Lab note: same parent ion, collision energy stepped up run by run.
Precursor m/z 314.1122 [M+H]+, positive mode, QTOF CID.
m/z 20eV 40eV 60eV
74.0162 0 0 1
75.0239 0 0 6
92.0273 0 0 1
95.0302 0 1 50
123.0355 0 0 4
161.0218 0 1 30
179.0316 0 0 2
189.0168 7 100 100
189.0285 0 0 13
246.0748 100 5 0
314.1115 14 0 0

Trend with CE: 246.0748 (C11H11F3NO2+) dominant early, 189.0168 (C8H4F3O2+) dominant late.
Provide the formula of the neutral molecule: C14H14F3N3O2. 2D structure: c1cc(OC(F)(F)F)ccc1C(=O)NCCCn1ccnc1.
